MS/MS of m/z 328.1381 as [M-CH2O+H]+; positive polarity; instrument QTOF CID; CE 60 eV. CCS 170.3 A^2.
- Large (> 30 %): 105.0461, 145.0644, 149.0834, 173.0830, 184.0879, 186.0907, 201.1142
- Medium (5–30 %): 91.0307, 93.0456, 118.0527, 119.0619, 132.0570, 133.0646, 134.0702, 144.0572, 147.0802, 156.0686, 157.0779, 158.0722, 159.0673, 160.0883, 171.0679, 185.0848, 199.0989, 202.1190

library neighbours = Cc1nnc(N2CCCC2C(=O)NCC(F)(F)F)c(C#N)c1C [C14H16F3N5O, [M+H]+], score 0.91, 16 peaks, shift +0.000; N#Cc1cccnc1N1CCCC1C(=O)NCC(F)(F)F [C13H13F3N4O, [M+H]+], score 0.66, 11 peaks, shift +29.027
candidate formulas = C16H23NO8 (-2.7 ppm), C20H23NO3S (+4.3 ppm), C11H23N3O10 (+8.5 ppm); 63 CHNOPSFCl formulas within 10 ppm
formula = C20H23NO3S
fragments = 201.1142 C13H15NO+, 186.0907 C12H12NO+, 185.0848 C12H11NO+, 184.0879 C13H12O+, 173.0830 C11H11NO+, 149.0834 C9H11NO+, 145.0644 C10H9O+, 132.0570 C9H8O+
rdbe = 10
smiles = O=C(c1cc2c(s1)CCOC2)N(Cc1ccccc1)CC1(CO)CC1
